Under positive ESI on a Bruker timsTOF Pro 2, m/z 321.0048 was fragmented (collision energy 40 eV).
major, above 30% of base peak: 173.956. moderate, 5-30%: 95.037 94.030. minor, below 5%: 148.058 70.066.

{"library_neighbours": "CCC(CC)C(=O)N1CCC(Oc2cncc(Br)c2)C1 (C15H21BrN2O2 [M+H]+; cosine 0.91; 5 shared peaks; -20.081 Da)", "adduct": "[M+H]+", "neutral_mass": "319.9972", "formula": "C11H11BrF2N2O2", "fragments": "148.058 C6H8F2NO+; 95.037 C5H5NO+", "smiles": "O=C(C(F)F)N1CCC(Oc2cncc(Br)c2)C1"}
